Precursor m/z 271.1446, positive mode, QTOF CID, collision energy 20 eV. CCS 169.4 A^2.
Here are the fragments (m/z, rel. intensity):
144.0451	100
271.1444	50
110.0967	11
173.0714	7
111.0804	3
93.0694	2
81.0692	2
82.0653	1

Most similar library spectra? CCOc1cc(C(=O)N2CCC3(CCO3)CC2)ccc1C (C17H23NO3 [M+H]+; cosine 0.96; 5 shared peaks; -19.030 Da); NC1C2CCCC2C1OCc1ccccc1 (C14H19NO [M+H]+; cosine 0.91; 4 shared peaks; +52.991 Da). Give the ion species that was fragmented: [M+H]+. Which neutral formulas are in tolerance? C8H20ClFN6O (+0.8 ppm), C16H18N2O2 (+1.8 ppm), C12H24ClFO3 (-9.2 ppm); 20 CHNOPSFCl formulas within 10 ppm. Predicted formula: C16H18N2O2. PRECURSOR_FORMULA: C16H19N2O2+. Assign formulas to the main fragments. 173.0714 C10H9N2O+; 144.0451 C9H6NO+; 111.0804 C7H11O+; 110.0967 C7H12N+. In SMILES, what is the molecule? Cc1ccc(C(=O)N2CC(C3CCOC3)C2)cc1C#N.
